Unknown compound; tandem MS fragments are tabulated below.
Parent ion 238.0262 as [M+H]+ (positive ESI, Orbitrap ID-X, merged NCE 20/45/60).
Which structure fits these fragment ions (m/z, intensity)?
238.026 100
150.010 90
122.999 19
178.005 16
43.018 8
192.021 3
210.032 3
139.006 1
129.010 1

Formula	C11H8ClNO3
Smiles	Cc1oc(-c2ccc(Cl)cc2)nc1C(=O)O
